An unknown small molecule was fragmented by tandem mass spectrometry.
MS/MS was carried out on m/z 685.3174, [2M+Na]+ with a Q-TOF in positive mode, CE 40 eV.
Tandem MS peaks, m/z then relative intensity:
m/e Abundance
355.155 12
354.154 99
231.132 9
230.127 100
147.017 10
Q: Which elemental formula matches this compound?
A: C16H21N5O3
Q: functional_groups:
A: urea, pyridine, pyrrolidine
Q: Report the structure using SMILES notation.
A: Cc1conc1NC(=O)N1CCC(Oc2cccnc2N(C)C)C1
